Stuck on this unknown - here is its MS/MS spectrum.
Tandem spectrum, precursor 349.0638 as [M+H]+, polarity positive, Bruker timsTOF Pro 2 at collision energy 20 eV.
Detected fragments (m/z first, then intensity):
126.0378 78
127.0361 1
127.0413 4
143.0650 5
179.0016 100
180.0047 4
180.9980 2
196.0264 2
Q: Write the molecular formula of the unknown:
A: C14H13ClN6OS
Q: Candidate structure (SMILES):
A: Cc1csc(C(C)NC(=O)c2ccc(-n3cnnn3)cc2Cl)n1
